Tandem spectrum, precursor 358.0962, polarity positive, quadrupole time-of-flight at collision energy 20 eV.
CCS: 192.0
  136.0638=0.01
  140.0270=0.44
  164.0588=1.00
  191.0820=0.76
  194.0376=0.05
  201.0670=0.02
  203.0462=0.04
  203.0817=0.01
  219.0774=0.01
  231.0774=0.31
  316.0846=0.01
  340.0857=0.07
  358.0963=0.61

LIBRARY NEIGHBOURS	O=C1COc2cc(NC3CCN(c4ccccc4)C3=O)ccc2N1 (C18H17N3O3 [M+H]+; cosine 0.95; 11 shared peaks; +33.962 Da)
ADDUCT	[M+H]+
CANDIDATE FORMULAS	C18H16ClN3O3 (+2.5 ppm), C11H18F2N3O6P (-3.4 ppm), C10H20ClN5O5S (+4.4 ppm), C15H17ClF5NO (-8.3 ppm), C11H20F5NO2S2 (+9.4 ppm); 101 CHNOPSFCl formulas within 10 ppm
FORMULA	C18H16ClN3O3
FRAGMENTS	340.0857 C18H15ClN3O2+, 191.0820 C10H11N2O2+, 140.0270 C7H7ClN+
SMILES	O=C1COc2cc(NC3CCN(c4ccc(Cl)cc4)C3=O)ccc2N1
NAME	7-{[1-(4-chlorophenyl)-2-oxopyrrolidin-3-yl]amino}-3,4-dihydro-2H-1,4-benzoxazin-3-one
